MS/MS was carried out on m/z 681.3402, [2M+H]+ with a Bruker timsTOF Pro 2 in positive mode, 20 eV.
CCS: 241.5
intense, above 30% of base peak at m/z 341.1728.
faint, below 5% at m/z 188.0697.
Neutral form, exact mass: 340.1648
Elemental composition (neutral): C17H20N6O2
What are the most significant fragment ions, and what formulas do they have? 341.1728 C17H21N6O2+
Deduced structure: CCOc1ccc2cc(C(=O)N3CCCC(c4nnn[nH]4)C3)[nH]c2c1
